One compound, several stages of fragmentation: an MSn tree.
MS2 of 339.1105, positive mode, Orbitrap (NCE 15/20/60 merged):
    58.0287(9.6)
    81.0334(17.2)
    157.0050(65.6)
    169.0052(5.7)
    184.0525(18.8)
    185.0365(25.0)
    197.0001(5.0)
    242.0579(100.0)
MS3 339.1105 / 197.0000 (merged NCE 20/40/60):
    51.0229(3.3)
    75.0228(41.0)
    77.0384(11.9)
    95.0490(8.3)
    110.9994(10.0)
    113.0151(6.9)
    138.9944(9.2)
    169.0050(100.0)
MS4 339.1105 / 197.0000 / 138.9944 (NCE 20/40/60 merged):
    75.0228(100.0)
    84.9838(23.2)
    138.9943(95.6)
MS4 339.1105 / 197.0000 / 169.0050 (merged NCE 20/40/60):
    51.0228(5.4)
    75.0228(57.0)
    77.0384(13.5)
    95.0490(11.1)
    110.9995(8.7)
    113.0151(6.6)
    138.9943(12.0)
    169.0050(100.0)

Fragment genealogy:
C16H20ClN2O4+, minus C7H14N2O gives C9H6ClO3+, minus C2H2O2 gives C7H4ClO+
C16H20ClN2O4+, minus C7H14N2O gives C9H6ClO3+, minus CO gives C8H6ClO2+
Q: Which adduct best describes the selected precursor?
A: [M+H]+
Q: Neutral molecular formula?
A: C16H19ClN2O4
Q: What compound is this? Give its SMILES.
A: CCOc1cc(CNCc2ccco2)cc(Cl)c1OCC(N)=O
